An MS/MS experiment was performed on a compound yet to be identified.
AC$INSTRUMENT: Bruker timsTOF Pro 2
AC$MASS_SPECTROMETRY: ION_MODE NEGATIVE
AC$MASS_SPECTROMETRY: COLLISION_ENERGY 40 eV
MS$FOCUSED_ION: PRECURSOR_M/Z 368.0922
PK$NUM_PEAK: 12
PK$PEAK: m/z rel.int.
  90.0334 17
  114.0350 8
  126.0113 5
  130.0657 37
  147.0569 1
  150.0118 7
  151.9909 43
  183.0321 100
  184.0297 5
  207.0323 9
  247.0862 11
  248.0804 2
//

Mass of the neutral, [M-H]- basis: 368.0922 + 1.0073 = 369.0995 Da
Accurate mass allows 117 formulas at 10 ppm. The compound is C18H16ClN5O2 (+0.6 ppm, 13 rings plus double bonds).
Candidate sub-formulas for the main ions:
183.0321 C9H3N4O-, loss of C9H12ClNO
151.9909 C7H3ClNO-, loss of C11H12N4O
150.0118 C8H5ClN-, loss of C10H10N4O2
126.0113 C6H5ClN-, loss of C12H10N4O2
114.0350 C8H4N-, loss of C10H11ClN4O2
90.0334 C6H4N-, loss of C12H11ClN4O2
Bond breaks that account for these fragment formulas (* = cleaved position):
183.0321 *NC(=O)c1cn(-c2cccc(*)c2)nn1
126.0113 *Nc1cc(*)ccc1Cl
Taken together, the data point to N-[2-chloro-5-(methylcarbamoyl)phenyl]-1-(3-methylphenyl)-1H-1,2,3-triazole-4-carboxamide (C18H16ClN5O2; c1(C(=O)NC)ccc(Cl)c(NC(=O)c2cn(-c3cccc(C)c3)nn2)c1).
